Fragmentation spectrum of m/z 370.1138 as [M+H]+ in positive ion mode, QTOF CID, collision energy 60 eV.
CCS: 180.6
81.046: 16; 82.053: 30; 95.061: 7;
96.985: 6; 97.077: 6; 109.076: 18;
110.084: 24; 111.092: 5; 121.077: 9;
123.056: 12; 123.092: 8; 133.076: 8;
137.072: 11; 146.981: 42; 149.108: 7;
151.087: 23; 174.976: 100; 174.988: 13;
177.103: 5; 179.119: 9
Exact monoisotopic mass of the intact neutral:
369.1056
Molecular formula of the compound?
C17H18ClF2N3O2
What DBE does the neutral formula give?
9
List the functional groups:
amide, benzene ring, imidazole, aryl fluoride, aryl chloride
Structure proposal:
CCn1ccnc1C1OCCCC1NC(=O)c1cc(F)c(F)cc1Cl
